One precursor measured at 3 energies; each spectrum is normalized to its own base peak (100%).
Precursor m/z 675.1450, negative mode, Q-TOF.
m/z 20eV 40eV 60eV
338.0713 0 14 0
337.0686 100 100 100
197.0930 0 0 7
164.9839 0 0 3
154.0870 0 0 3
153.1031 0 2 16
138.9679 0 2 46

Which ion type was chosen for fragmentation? [2M-H]-. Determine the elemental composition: C15H18N2O3S2. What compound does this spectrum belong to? 4-(4-{thieno[3,2-b]thiophene-2-carbonyl}piperazin-1-yl)butanoic acid. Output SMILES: c1csc2cc(C(=O)N3CCN(CCCC(=O)O)CC3)sc12.
